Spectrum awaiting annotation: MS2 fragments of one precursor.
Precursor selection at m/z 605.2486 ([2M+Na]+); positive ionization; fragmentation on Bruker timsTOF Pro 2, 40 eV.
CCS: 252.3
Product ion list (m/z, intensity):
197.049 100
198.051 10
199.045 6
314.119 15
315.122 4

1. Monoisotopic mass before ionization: 291.1293
2. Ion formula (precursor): C32H42N2NaO4S2+
3. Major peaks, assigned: 314.119 C16H21NNaO2S+; 197.049 C7H12NNaO2S+
4. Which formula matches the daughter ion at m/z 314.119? C16H21NNaO2S+
5. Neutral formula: C16H21NO2S
6. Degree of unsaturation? 7
7. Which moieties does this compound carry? amide, benzene ring
8. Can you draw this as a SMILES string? O=C(CS(=O)CC=Cc1ccccc1)NC1CCCC1
